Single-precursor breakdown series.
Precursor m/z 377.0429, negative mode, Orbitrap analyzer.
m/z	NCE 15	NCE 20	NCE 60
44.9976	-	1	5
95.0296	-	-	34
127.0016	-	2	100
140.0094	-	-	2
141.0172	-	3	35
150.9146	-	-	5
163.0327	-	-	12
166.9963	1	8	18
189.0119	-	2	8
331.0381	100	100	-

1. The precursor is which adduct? [M+HCOO]-
2. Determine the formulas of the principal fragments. 331.0381 C16H12FN2OS2-; 163.0327 C8H7N2S-; 95.0296 C6H4F-
3. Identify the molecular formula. C16H13FN2OS2
4. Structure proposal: Cc1nc2cc(NC(=O)CSc3ccc(F)cc3)ccc2s1
